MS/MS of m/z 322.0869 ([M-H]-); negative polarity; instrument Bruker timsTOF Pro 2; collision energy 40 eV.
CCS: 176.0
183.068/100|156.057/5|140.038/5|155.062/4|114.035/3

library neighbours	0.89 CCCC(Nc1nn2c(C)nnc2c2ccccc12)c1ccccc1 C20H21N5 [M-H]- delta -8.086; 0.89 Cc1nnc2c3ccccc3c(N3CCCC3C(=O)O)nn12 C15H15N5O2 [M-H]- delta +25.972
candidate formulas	C17H14ClN5 (+1.2 ppm), C10H21F3NO3PS (+3.1 ppm), C13H20Cl2FN3O (-8.0 ppm), C7H17F3N5O4P (-8.8 ppm), C17H19ClFNS (+9.6 ppm); 65 CHNOPSFCl formulas within 10 ppm
formula	C17H14ClN5
fragments	183.068 C10H7N4-
smiles	Cc1nnc2c3ccccc3c(NCc3ccccc3Cl)nn12
